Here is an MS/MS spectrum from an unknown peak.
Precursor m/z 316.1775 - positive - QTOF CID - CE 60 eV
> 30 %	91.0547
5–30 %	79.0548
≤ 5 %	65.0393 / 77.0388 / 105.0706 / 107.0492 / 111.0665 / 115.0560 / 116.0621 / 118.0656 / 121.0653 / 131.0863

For [M+H]+ the neutral molecule weighs 316.1775 - 1.0073 = 315.1702.
Formula: C16H21N5O2, +2.2 ppm, RDBE 9 (one of 24 candidates at 10 ppm).
Can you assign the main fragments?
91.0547 C7H7+, loss of C9H15N5O2; benzyl/tropylium
79.0548 C6H7+, loss of C10H15N5O2
Verdict: 3-{[(1-cyclopropyl-1H-1,2,3,4-tetrazol-5-yl)methyl]amino}-2,2-dimethyl-3-phenylpropanoic acid, formula C16H21N5O2, SMILES C1CC1n1nnnc1CNC(c1ccccc1)C(C)(C)C(=O)O.
